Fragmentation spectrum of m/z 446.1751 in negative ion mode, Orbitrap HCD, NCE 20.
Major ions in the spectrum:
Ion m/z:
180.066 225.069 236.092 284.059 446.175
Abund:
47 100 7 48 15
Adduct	[M-H]-
Neutral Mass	447.1828
Candidate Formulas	C22H29N3O5S (-0.9 ppm), C15H32ClF2N7S2 (+1.5 ppm), C22H26F5NO3 (-2.0 ppm), C23H30FN3OS2 (+2.1 ppm), C23H25N7OS (-3.9 ppm); 86 CHNOPSFCl formulas within 5 ppm
Formula	C22H29N3O5S
Precursor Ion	C22H28N3O5S-
Fragments	284.059 C12H14NO5S-; 225.069 C10H13N2O2S-; 180.066 C9H10NO3-
Groups	amide; methoxy; aniline nitrogen; sulfonamide; benzene ring; piperazine
Smiles	COc1cc(OC)cc(C(=O)NCCCS(=O)(=O)N2CCN(c3ccccc3)CC2)c1
